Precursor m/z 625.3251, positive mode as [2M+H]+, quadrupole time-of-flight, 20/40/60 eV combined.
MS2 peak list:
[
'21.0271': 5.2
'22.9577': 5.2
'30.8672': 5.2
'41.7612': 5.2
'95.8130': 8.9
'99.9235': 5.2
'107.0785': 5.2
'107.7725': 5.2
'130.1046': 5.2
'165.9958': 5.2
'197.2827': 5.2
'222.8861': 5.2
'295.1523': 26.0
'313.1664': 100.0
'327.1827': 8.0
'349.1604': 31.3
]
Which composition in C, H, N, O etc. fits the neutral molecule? C17H20N4O2. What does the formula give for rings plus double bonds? 10. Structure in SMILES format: N(C(=O)c1ccc(C)c(NC(C)=O)c1)c1cc2n(n1)CCCC2.
